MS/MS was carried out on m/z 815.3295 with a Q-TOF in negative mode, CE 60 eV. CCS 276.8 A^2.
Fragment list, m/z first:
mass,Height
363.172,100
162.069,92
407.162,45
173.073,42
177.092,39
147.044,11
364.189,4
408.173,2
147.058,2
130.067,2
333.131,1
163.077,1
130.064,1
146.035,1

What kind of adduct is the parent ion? [2M-H]-. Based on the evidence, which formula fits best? C23H24N2O5. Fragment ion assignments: 407.162 C23H23N2O5-; 177.092 C11H13O2-; 173.073 C10H9N2O-; 147.044 C9H7O2-. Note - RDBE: 13. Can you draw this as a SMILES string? COc1cc2c(cc1OC)C(CC(=O)O)N(C(=O)c1cn(C)c3ccccc13)CC2.
